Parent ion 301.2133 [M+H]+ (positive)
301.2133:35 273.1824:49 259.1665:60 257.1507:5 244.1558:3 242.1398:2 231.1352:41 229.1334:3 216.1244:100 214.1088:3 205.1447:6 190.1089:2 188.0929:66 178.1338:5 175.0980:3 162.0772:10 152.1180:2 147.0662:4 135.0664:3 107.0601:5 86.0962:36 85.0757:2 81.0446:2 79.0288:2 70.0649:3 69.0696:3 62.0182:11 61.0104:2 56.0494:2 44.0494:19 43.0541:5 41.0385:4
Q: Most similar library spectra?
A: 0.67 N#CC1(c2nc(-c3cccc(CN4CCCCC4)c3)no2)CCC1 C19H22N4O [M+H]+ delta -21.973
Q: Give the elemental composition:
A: C16H24N6
Q: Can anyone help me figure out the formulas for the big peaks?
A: 259.1665 C13H19N6+, 216.1244 C11H14N5+, 188.0929 C9H10N5+
Q: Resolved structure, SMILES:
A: C1CCC1c1nnc2ccc(N3CCN(C(C)C)CC3)nn12
Q: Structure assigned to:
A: 1-{3-CYCLOBUTYL-[1,2,4]TRIAZOLO[4,3-B]PYRIDAZIN-6-YL}-4-(PROPAN-2-YL)PIPERAZINE
Q: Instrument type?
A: Orbitrap ID-X
Q: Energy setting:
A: 45% (normalized)
